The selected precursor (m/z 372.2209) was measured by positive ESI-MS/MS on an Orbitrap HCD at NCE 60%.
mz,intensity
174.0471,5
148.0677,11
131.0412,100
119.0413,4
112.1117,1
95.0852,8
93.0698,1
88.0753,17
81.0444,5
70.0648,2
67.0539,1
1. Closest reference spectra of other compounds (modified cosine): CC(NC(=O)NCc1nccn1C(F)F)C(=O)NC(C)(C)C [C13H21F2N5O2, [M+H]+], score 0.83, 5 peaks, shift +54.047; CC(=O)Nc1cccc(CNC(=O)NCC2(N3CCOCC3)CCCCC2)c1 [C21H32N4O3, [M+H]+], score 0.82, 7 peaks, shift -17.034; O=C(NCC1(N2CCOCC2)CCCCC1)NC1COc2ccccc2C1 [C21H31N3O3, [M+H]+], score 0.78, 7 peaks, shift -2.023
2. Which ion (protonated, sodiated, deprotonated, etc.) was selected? [M+H]+
3. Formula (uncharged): C17H27F2N5O2
4. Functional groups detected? tertiary amine; urea; morpholine; imidazole
5. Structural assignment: O=C(NCc1nccn1C(F)F)NCC1(N2CCOCC2)CCCCC1
6. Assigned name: 3-{[1-(difluoromethyl)-1H-imidazol-2-yl]methyl}-1-{[1-(morpholin-4-yl)cyclohexyl]methyl}urea
